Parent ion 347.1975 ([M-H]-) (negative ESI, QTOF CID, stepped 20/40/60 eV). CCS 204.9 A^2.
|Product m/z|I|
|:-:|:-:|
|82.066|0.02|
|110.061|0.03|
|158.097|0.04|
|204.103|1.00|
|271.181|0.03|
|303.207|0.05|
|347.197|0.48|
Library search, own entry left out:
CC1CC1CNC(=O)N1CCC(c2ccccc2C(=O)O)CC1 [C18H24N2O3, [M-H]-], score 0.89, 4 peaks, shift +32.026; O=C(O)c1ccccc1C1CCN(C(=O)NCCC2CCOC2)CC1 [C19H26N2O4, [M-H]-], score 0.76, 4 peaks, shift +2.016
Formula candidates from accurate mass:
C19H28N2O4 (-0.4 ppm), C9H26F2N8O4 (+0.8 ppm), C20H26F2N2O (+9.9 ppm); 30 CHNOPSFCl formulas within 10 ppm
Based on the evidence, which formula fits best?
C19H28N2O4
Precursor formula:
C19H27N2O4-
Top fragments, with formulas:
303.207 C18H27N2O2-; 204.103 C12H14NO2-; 158.097 C11H12N-
Deduced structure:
C(NC(=O)N1CCC(c2ccccc2C(=O)O)CC1)C(C)(CC)OC
So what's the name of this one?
2-{1-[(2-methoxy-2-methylbutyl)carbamoyl]piperidin-4-yl}benzoic acid
